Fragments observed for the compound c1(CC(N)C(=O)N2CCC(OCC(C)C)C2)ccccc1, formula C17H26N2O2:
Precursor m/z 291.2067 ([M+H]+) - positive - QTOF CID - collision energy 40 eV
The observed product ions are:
120.0815:100[C8H10N+] 103.0552:21[C8H7+] 144.1393:20[C8H18NO+] 70.0668:7[C4H8N+] 93.0709:4[C7H9+] 77.0400:3[C6H5+] 91.0554:2[C7H7+]
Collision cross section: 175.2
